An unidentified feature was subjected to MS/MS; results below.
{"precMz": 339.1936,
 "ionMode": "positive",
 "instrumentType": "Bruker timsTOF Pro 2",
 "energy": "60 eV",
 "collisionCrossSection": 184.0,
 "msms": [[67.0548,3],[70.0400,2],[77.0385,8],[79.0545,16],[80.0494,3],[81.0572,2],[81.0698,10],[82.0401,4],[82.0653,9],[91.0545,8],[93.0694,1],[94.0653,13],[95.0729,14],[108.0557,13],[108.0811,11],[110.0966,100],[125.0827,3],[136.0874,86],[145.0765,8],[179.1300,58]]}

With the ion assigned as [M+H]+, the free molecule has mass 339.1936 - 1.0073 = 338.1863.
10 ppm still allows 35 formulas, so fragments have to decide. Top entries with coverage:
C15H23FN6O2 -1.0 ppm, 100%
C18H22N6O +2.4 ppm, 100%
C17H26N2O5 +6.4 ppm, 100%
Both C18H22N6O and C17H26N2O5 account for the product ions equally. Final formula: C18H22N6O (+2.4 ppm, RDBE 11).
Explained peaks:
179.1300 C9H15N4+, loss of C9H8N2O
136.0874 C7H10N3+, loss of C11H13N3O
110.0966 C7H12N+, loss of C11H11N5O
95.0729 C6H9N+, loss of C12H14N5O
79.0545 C6H7+, loss of C12H16N6O
For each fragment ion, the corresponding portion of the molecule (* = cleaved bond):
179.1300 *CN1CCCC(Cn2cncn2)C1
110.0966 *CC1CCCN(C*)C1
79.0545 *c1cccc(*)c1
Structure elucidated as Cc1cccc(-c2noc(CN3CCCC(Cn4cncn4)C3)n2)c1; its formula is C18H22N6O.
